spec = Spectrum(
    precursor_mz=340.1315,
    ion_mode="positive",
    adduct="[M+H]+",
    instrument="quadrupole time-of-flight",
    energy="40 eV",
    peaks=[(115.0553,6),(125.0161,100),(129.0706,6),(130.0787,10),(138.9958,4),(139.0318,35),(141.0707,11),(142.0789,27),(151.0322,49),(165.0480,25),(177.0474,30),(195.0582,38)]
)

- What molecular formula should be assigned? C17H22ClNO4
- Canonical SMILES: CC(C)(CNC(=O)C1(c2ccccc2Cl)CCOCC1)C(=O)O
- What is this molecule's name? 3-{[4-(2-chlorophenyl)oxan-4-yl]formamido}-2,2-dimethylpropanoic acid
